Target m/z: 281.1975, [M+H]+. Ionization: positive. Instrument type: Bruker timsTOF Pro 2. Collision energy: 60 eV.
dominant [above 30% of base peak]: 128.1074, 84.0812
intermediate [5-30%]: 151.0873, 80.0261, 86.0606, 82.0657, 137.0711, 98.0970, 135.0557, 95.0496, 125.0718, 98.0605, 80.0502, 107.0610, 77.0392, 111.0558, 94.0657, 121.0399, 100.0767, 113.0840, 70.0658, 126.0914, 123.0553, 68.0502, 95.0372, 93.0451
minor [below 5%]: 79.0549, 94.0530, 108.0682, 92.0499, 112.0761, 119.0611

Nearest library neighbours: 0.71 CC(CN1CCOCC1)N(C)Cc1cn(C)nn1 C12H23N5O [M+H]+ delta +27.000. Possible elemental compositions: C14H24N4O2 (+1.1 ppm), C11H25FN4O3 (-3.0 ppm), C13H28O6 (+5.8 ppm), C12H23F3N4 (+9.8 ppm); 7 CHNOPSFCl formulas within 10 ppm. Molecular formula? C14H24N4O2. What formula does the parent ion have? C14H25N4O2+. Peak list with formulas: 151.0873 C8H11N2O+; 128.1074 C7H14NO+; 86.0606 C4H8NO+; 84.0812 C5H10N+; 82.0657 C5H8N+. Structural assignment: C1COCCN1CC(C)N(C)Cc1ccc(OC)nn1.
